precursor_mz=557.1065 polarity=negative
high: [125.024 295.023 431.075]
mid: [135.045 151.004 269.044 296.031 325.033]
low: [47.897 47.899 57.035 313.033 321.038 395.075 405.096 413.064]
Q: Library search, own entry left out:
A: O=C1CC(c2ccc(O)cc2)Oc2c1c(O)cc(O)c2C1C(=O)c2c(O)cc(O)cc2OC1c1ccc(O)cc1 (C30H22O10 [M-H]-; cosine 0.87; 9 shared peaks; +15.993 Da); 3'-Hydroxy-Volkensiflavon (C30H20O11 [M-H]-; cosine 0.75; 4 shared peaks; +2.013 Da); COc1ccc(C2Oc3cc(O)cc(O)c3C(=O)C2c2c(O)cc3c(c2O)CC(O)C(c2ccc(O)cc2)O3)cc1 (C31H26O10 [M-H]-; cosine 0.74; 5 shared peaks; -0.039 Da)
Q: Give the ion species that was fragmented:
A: [M-H]-
Q: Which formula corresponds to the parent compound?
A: C30H22O11
Q: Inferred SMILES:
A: O=C1CC(c2ccc(O)cc2)Oc2c1c(O)cc(O)c2C1C(=O)c2c(O)cc(O)cc2OC1c1ccc(O)c(O)c1
Q: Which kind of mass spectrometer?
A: Orbitrap ID-X
Q: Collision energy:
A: NCE 30%
